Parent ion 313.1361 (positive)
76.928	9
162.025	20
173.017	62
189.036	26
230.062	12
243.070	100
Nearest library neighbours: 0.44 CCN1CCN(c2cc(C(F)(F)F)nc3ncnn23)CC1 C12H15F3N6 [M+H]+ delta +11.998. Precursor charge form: [M]+. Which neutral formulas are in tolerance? C16H19N5S (+1.7 ppm), C13H20FN5OS (-2.0 ppm), C11H23NO9 (-2.0 ppm), C14H26Cl2FNO (-2.9 ppm); 15 CHNOPSFCl formulas within 5 ppm. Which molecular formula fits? C16H19N5S. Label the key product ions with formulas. 243.070 C12H11N4S+; 230.062 C11H10N4S+; 189.036 C9H7N3S+; 173.017 C9H5N2S+; 162.025 C8H6N2S+. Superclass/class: Organoheterocyclic compounds > Diazinanes > Piperazines. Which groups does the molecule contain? tertiary amine; aniline nitrogen; benzene ring; piperazine; pyrimidine. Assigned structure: Cc1nc(N2CCN(C)CC2)nc2c1Nc1ccccc1S2. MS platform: Orbitrap ID-X. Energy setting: 60% (normalized).
